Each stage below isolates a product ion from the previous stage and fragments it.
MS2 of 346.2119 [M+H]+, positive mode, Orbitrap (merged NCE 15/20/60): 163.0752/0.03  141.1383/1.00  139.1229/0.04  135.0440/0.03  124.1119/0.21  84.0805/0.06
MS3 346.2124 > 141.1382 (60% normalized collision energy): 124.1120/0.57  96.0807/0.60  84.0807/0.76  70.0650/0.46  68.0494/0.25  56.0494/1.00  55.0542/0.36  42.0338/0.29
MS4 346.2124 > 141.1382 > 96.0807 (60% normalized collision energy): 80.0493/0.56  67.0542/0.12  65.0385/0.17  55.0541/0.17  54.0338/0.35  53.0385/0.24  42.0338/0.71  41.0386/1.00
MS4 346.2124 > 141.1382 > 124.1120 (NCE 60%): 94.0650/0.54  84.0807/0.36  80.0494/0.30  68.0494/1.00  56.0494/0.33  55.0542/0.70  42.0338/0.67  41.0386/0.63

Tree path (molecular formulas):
C19H28N3O3+ -(C11H11NO3)-> C8H17N2+ -(C2H7N)-> C6H10N+
C19H28N3O3+ -(C11H11NO3)-> C8H17N2+ -(H3N)-> C8H14N+
FORMULA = C19H27N3O3
SMILES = N12CCCC1CN(C(=O)NCc1ccc3c(c1)OCCCO3)C(C)C2
